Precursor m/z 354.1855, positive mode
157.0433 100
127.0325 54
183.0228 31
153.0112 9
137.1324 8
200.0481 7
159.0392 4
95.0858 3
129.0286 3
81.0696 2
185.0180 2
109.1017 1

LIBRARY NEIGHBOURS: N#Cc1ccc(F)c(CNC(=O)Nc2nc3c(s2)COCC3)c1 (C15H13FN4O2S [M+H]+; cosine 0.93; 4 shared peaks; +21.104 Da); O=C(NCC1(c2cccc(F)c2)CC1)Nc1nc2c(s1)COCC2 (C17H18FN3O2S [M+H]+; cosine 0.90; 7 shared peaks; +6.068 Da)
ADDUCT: [M+H]+
NEUTRAL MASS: 353.1773
CANDIDATE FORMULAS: C17H27N3O3S (+2.6 ppm), C15H29FNO5P (+4.2 ppm), C19H28ClNO3 (+6.9 ppm), C14H23N7O4 (-8.3 ppm), C22H27NOS (-8.8 ppm); 43 CHNOPSFCl formulas within 10 ppm
FORMULA: C17H27N3O3S
SMILES: CC1CC(C)(C)CC(CO)(NC(=O)Nc2nc3c(s2)COCC3)C1
INSTRUMENT: Bruker timsTOF Pro 2
COLLISION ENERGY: 40 eV
CCS: 186.3
